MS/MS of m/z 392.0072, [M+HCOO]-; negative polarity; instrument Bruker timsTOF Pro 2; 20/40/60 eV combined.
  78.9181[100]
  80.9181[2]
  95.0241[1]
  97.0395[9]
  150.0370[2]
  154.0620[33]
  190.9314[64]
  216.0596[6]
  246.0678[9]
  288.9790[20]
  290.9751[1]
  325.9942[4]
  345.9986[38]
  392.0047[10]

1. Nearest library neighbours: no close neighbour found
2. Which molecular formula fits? C12H12BrF2N3O2
3. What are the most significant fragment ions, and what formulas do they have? 345.9986 C12H11BrF2N3O2-, 325.9942 C12H10BrFN3O2-, 288.9790 C10H8BrF2N2O-, 246.0678 C12H9FN3O2-, 190.9314 C6H2BrF2-, 154.0620 C6H8N3O2-, 97.0395 C4H5N2O-, 78.9181 Br-
4. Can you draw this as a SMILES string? c1c(F)cc(Br)c(F)c1C(=O)N1CC(NC(=O)NC)C1
